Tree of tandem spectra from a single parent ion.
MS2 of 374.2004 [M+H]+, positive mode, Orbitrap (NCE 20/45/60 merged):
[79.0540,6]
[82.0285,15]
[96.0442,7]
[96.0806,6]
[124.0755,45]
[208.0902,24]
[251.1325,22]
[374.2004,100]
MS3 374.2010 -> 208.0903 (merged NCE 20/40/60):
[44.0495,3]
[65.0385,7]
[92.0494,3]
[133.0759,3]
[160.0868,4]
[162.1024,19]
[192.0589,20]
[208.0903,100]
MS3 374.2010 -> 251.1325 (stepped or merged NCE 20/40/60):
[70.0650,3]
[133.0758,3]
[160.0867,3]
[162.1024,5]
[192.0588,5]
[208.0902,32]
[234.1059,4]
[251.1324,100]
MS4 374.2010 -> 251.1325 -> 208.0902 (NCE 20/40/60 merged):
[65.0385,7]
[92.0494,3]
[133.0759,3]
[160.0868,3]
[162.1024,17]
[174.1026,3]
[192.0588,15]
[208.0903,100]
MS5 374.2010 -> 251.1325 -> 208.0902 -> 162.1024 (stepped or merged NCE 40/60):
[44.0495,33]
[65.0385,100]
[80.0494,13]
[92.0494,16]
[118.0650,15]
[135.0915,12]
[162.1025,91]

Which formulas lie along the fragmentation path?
C19H28N5OS+ -(C9H14N2O)-> C10H14N3S+
C19H28N5OS+ -(C7H9NO)-> C12H19N4S+ -(C2H5N)-> C10H14N3S+ -(CH2S)-> C9H12N3+
- Neutral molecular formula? C19H27N5OS
- Top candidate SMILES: CSc1nc(C2CC2)cc(N2CCN(Cc3ncoc3C(C)C)CC2)n1
